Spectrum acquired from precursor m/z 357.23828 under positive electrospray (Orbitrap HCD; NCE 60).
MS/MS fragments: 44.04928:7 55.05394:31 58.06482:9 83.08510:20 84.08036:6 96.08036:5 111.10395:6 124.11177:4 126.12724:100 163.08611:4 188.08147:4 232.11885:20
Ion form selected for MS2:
[M+H]+
Exact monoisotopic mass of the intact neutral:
356.2325
What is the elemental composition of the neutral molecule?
C19H28N6O
Annotated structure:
CCOc1ccc(Nc2nc(N)nc(CN3CC(C)CC(C)C3)n2)cc1
Substance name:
6-[(3,5-dimethylpiperidin-1-yl)methyl]-N-(4-ethoxyphenyl)-1,3,5-triazine-2,4-diamine
